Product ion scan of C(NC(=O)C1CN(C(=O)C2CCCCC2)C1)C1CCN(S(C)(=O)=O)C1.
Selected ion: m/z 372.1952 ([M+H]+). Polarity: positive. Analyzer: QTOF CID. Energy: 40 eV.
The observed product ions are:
372.195	3
264.116	6
263.107	4
262.122	51
235.094	8
233.096	100
215.085	20
191.085	12
181.081	2
179.085	35
164.055	5
162.059	92
160.043	6
127.087	4
108.012	9
84.081	13
84.045	3
83.086	70
82.065	3
